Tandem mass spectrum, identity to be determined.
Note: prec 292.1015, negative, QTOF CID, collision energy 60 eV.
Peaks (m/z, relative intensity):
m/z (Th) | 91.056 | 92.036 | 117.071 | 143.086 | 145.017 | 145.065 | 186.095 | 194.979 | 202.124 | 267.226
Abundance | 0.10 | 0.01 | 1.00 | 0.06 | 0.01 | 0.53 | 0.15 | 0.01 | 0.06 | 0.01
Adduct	[M-H]-
Formula	C15H19NO3S
Smiles	Cc1cccc(CCC(=O)NC2(C(=O)O)CCSC2)c1
